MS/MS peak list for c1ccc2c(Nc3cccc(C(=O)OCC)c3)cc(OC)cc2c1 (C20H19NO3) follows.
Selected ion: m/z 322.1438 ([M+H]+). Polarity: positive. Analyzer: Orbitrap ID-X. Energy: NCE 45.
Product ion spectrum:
dominant (over 30%): 158.0726 [C11H10O+] / 294.1135 [C18H16NO3+] | intermediate (5 to 30%): 233.0840 [C16H11NO+] / 248.1077 [C17H14NO+] / 293.1055 [C18H15NO3+] / 249.1153 [C17H15NO+] / 322.1448 [C20H20NO3+] / 218.0970 [C16H12N+] / 276.1029 [C18H14NO2+] / 217.0892 [C16H11N+] / 279.0900 [C17H13NO3+] / 173.0838 [C11H11NO+] / 262.0869 [C17H12NO2+] / 263.0947 [C17H13NO2+] / 280.0981 [C17H14NO3+] | minor (up to 5%): 261.0788 [C17H11NO2+]
